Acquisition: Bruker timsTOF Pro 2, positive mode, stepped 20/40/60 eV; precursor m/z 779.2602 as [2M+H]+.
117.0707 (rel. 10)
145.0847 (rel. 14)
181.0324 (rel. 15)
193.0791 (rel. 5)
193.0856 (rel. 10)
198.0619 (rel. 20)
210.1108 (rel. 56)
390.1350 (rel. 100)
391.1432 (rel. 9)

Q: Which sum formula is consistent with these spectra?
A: C18H22F3NO3S
Q: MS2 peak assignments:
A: 210.1108 C9H15F3NO+
Q: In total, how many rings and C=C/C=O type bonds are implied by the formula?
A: 7
Q: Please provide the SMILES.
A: O=C(CC1CCC(C(F)(F)F)CC1)NC1CS(=O)(=O)Cc2ccccc21
Q: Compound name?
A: N-(2,2-dioxo-3,4-dihydro-1H-2lambda6-benzothiopyran-4-yl)-2-[4-(trifluoromethyl)cyclohexyl]acetamide
